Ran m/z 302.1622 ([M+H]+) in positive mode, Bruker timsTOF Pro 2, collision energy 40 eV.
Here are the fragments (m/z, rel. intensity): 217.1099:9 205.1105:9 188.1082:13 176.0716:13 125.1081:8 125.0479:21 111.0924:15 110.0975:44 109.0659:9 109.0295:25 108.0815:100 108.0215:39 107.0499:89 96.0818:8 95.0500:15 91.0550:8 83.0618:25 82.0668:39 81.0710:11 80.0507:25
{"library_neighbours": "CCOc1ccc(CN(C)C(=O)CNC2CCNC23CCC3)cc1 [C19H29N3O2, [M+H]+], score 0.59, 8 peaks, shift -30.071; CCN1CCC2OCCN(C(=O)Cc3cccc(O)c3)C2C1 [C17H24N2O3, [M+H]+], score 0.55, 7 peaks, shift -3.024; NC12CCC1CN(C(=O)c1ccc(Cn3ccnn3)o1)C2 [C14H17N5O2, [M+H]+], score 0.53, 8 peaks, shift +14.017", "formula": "C15H19N5O2", "fragments": "110.0975 C7H12N+; 109.0295 C6H5O2+; 108.0815 C7H10N+; 107.0499 C7H7O+; 82.0668 C5H8N+", "smiles": "n1nccn1Cc1ccc(C(=O)NC2CCNC23CCC3)o1", "name": "N-{5-azaspiro[3.4]octan-8-yl}-5-[(1H-1,2,3-triazol-1-yl)methyl]furan-2-carboxamide"}
